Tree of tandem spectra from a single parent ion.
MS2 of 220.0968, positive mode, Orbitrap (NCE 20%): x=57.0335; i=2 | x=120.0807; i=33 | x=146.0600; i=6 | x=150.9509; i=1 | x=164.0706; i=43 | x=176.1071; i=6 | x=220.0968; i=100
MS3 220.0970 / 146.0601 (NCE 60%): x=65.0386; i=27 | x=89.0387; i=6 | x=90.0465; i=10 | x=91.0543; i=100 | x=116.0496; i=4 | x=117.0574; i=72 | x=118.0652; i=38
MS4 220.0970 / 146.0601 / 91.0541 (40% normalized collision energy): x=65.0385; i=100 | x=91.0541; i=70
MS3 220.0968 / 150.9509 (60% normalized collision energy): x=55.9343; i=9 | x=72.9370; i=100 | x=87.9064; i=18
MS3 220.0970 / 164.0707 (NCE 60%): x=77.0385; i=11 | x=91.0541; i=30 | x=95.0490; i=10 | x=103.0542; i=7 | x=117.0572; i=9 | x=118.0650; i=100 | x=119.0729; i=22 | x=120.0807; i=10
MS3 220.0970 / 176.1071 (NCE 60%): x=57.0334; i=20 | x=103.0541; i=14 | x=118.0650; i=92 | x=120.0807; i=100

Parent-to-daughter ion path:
C12H14NO3+, minus C3H6O2 gives C9H8NO+, minus C2HNO gives C7H7+
C12H14NO3+, minus C3H4O gives C9H10NO2+
C12H14NO3+, minus CO2 gives C11H14NO+
Question: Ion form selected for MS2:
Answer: [M+H]+
Question: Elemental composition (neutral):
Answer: C12H13NO3
Question: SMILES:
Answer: CCC(=O)N1CCc2cc(C(=O)O)ccc21
Question: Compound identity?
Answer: 1-Propionylindoline-5-carboxylic acid
